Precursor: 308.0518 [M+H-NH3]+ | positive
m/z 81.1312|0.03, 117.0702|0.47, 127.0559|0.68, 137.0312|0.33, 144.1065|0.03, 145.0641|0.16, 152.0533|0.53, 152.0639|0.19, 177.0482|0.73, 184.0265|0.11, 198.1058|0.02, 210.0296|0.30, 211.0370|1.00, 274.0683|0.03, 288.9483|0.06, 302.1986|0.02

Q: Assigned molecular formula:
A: C13H16N4O2S2
Q: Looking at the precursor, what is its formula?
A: C13H14N3O2S2+
Q: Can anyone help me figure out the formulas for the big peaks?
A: 211.0370 C9H11N2S2+
Q: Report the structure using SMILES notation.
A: Cc1nc(SCCC(=O)NC(N)=O)c2c(C)c(C)sc2n1
Q: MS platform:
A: Bruker timsTOF Pro 2
Q: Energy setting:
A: 40 eV
Q: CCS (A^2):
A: 166.5
